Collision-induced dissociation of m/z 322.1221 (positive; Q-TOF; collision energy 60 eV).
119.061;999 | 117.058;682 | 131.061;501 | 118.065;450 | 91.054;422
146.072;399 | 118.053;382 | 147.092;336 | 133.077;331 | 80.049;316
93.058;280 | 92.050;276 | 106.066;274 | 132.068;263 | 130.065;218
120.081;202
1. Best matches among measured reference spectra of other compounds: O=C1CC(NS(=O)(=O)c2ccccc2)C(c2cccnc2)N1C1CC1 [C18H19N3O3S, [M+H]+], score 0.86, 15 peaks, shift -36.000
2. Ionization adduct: [M+H]+
3. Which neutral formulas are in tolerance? C15H19N3O3S (+0.3 ppm), C13H24NO4PS (-4.8 ppm), C14H24ClNO3S (-5.4 ppm), C12H21Cl2N5O (+7.8 ppm), C13H18F3N3OS (+8.0 ppm); 52 CHNOPSFCl formulas within 10 ppm
4. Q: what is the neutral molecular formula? C15H19N3O3S
5. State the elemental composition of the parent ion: C15H20N3O3S+
6. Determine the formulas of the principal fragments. 131.061 C8H7N2+, 119.061 C7H7N2+, 117.058 C8H7N+
7. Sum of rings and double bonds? 8
8. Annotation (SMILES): O=C1CC(NS(=O)(=O)C2CC2)C(c2cccnc2)N1C1CC1
9. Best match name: N-[(2S,3R)-1-cyclopropyl-5-oxo-2-(pyridin-3-yl)pyrrolidin-3-yl]cyclopropanesulfonamide
